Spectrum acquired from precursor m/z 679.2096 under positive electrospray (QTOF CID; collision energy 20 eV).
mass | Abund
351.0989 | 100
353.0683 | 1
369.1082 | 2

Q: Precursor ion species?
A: [2M+Na]+
Q: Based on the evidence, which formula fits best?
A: C14H20N2O5S
